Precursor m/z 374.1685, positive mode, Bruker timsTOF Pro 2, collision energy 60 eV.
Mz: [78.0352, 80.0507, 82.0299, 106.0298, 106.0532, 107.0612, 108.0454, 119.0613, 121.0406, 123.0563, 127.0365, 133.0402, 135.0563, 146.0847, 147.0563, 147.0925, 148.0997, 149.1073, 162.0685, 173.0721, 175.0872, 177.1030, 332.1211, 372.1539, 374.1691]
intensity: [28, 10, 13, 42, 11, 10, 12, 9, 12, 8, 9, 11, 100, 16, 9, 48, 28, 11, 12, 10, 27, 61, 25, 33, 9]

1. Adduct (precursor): [M+H]+
2. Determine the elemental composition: C20H21F2N3O2
3. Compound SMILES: O=C(c1ccc(N2CCCC2)nc1)N1CCOC(c2ccc(F)c(F)c2)C1
